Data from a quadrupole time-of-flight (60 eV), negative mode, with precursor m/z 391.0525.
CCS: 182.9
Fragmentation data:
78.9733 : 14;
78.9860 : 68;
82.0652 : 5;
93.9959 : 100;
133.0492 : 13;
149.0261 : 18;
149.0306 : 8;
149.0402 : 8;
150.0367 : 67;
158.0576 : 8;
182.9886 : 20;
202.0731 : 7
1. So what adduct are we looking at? [M-H]-
2. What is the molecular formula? C15H18ClFN2O5S
3. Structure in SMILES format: CS(=O)(=O)N1CCC(N(CC(=O)O)C(=O)c2ccc(F)cc2Cl)CC1
4. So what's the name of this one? 2-[1-(2-chloro-4-fluorophenyl)-N-(1-methanesulfonylpiperidin-4-yl)formamido]acetic acid
